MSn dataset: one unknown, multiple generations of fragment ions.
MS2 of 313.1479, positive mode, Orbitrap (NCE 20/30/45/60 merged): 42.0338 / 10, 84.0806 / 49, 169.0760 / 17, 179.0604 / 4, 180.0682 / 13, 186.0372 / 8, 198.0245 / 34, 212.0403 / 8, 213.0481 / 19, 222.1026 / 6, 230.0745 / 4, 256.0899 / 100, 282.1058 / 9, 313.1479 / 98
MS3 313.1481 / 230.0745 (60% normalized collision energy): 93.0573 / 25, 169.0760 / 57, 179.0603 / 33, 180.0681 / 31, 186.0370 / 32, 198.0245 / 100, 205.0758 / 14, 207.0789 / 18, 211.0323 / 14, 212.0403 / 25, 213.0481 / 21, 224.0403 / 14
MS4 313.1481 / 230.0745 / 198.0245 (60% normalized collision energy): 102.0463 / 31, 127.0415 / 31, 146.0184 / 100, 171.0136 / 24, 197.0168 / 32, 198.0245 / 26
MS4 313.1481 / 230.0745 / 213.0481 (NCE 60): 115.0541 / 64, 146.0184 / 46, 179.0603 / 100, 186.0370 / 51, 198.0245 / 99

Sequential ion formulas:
C17H21N4S+, minus C5H9N gives C12H12N3S+, minus CH6N gives C11H6N2S+
C17H21N4S+, minus C5H9N gives C12H12N3S+, minus H3N gives C12H9N2S+
{"adduct": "[M+H]+", "formula": "C17H20N4S", "name": "olanzapine", "smiles": "Cc1cc2c(s1)Nc1ccccc1N=C2N1CCN(C)CC1"}
